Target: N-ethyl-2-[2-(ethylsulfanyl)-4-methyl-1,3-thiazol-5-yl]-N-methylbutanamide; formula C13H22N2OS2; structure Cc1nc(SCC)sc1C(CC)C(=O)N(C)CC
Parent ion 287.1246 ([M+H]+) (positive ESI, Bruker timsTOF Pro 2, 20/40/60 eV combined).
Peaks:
143.9946 | 6 (C5H6NS2+)
157.0025 | 3 (C6H7NS2+)
158.0101 | 20 (C6H8NS2+)
172.0259 | 38 (C7H10NS2+)
186.0416 | 10 (C8H12NS2+)
201.0647 | 4 (C9H15NS2+)
259.0944 | 7 (C11H19N2OS2+)
287.1265 | 100 (C13H23N2OS2+)
Ion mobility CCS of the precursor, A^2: 168.0
